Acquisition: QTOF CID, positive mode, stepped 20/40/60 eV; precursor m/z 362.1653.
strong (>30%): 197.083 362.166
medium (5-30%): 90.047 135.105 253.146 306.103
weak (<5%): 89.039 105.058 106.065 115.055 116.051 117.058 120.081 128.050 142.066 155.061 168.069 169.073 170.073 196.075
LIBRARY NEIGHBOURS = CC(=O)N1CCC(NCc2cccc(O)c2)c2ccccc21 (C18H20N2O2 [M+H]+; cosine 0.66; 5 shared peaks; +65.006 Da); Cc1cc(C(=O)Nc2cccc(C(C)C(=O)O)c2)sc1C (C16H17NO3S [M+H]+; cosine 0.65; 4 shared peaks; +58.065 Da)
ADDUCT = [M+H]+
NEUTRAL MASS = 361.1572
FORMULA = C17H23N5O2S
PRECURSOR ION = C17H24N5O2S+
FRAGMENTS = 306.103 C13H16N5O2S+, 135.105 C9H13N+, 90.047 C7H6+, 89.039 C7H5+
SMILES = CN(C)Cc1ccc(S(=O)(=O)Nc2nn(C(C)(C)C)cc2C#N)cc1
